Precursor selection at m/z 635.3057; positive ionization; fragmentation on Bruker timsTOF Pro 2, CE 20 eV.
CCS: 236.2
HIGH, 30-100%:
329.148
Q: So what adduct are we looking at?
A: [2M+Na]+
Q: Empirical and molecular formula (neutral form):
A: C16H22N2O4
Q: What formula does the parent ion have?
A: C32H44N4NaO8+
Q: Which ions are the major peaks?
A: 329.148 C16H22N2NaO4+
